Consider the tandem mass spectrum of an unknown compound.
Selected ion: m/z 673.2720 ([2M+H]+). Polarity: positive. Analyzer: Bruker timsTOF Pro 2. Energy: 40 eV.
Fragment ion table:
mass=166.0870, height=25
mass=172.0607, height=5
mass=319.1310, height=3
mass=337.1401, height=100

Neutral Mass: 336.1321
Formula: C16H20N2O6
Rdbe: 8
Smiles: COc1cc(OC)cc(N2CC(C(=O)NCCC(=O)O)CC2=O)c1
Name: 3-{[1-(3,5-dimethoxyphenyl)-5-oxopyrrolidin-3-yl]formamido}propanoic acid
